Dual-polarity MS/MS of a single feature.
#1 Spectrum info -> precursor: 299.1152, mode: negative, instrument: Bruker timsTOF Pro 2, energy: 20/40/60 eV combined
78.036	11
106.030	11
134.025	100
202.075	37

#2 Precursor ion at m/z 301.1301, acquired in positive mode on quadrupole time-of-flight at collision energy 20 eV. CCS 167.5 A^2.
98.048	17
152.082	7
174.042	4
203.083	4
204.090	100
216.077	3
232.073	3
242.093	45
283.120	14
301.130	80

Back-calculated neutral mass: 300.1225 from 299.1152 as [M-H]-, 300.1228 from 301.1301 as [M+H]+.
Give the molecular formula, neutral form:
C15H16N4O3
Product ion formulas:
from the [M+H]+ precursor, 283.120 C15H15N4O2+; 242.093 C13H12N3O2+; 204.090 C11H12N2O2+; 203.083 C11H11N2O2+; 98.048 C4H6N2O+
Structure, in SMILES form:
n1nc(C)oc1COc1ccc(NC(=O)C(C)(C)C#N)cc1
